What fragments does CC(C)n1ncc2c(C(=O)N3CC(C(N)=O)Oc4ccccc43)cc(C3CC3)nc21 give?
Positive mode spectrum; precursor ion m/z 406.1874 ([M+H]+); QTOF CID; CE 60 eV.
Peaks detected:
{"peak_mz": [77.0389,103.0546,104.0498,130.0656,131.0617,144.0560,157.0641,158.0718,159.0797,186.0664,200.1184,265.1089],
 "I": [45,73,82,49,127,61,55,515,1000,61,118,70]}
